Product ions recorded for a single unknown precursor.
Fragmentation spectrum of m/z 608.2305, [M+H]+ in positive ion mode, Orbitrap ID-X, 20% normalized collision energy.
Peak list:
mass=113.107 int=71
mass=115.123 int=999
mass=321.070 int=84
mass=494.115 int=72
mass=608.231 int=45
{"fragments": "494.115 C26H19F3N3O2S+; 115.123 C6H15N2+; 113.107 C6H13N2+", "formula": "C32H32F3N5O2S", "rdbe": "18", "class": "Anilides", "smiles": "CCN1CCN(Cc2ccc(NC(=O)c3ccc(C)c(NC(=O)c4cncc(-c5cccs5)c4)c3)cc2C(F)(F)F)CC1", "name": "ALW-II-41-27"}
